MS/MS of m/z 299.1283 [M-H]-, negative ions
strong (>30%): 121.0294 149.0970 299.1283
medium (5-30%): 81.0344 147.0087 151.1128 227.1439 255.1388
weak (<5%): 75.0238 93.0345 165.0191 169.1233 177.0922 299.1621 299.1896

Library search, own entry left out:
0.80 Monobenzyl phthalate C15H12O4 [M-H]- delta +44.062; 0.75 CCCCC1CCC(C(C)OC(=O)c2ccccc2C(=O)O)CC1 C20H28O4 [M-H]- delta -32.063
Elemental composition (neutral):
C18H20O4
Product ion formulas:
255.1388 C17H19O2-; 151.1128 C10H15O-; 149.0970 C10H13O-; 121.0294 C7H5O2-; 81.0344 C5H5O-
What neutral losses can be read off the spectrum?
CO2 (carbon dioxide) to 255.1388
Count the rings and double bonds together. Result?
9
Structure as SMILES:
O=C(O)c1ccccc1C(=O)OC1CC2CC1C1CCCC21
MS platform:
Orbitrap ID-X
Energy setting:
merged NCE 20/30/60
